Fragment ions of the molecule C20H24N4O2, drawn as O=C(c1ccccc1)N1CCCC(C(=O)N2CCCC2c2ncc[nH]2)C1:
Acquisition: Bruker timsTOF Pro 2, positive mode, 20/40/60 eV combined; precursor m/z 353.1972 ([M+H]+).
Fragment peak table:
[77.0392; 160 | 105.0339; 653 | 106.0528; 41 | 121.0763; 346 | 138.1030; 42 | 188.1072; 77 | 216.1022; 126 | 353.1981; 1000]
Collision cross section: 179.4
